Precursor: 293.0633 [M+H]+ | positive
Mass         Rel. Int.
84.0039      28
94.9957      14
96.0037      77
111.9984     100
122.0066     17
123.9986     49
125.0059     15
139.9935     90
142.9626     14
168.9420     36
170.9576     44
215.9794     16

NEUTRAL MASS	292.0551
CANDIDATE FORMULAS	C10H13F5O2S (+1.3 ppm), C10H16N2O4S2 (+3.0 ppm), C7H14F2N2O6S (+6.7 ppm); 61 CHNOPSFCl formulas within 10 ppm
FORMULA	C10H16N2O4S2
SMILES	COC(=O)c1scc(C)c1S(=O)(=O)NCCCN
INSTRUMENT	Bruker timsTOF Pro 2
COLLISION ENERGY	60 eV
CCS	163.0
